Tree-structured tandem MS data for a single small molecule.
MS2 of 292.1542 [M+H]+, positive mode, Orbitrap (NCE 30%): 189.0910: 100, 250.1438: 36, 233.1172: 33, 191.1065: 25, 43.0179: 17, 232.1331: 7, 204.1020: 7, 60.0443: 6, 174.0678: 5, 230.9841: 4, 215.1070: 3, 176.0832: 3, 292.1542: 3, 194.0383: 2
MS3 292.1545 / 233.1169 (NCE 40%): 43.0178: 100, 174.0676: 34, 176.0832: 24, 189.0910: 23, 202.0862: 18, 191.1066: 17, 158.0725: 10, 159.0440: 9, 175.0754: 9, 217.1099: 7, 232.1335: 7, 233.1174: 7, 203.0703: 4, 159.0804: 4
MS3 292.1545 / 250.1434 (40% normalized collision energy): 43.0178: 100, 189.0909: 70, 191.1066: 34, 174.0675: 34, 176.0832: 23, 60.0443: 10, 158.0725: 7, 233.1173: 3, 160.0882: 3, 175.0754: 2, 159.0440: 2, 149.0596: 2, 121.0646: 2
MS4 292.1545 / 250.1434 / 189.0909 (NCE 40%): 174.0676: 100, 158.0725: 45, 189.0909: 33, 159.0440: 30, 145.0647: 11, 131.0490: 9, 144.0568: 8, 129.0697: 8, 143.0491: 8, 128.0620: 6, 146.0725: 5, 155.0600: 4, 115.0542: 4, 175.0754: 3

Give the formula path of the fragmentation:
C16H22NO4+, minus C2H5NO gives C14H17O3+
C16H22NO4+, minus C2H2O gives C14H20NO3+, minus C2H7NO gives C12H13O2+
formula	C16H21NO4
smiles	C1Cc2c(OC)ccc(OC)c2CC1(NC(C)=O)C(C)=O
